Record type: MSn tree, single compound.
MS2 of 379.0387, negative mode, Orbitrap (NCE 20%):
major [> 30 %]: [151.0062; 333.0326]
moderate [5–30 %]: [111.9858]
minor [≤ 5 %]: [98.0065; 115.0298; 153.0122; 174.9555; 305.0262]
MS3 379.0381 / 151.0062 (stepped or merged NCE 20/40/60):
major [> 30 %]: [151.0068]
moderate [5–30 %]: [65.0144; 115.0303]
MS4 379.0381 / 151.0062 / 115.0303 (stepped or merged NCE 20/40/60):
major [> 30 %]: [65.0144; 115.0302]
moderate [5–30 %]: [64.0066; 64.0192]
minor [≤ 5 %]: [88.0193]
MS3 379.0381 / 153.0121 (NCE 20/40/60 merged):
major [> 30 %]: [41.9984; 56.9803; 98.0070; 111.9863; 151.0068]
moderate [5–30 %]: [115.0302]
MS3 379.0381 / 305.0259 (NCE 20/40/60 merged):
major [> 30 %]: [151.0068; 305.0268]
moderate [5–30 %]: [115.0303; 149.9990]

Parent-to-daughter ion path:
C14H12ClN6O3S-, minus C8H7ClN4O2 gives C6H5N2OS-
Note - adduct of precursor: [M+HCOO]-
MolecularFormula: C13H11ClN6OS
Top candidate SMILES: Cc1ncc(CNC(=O)c2ccc(-n3cnnn3)cc2Cl)s1
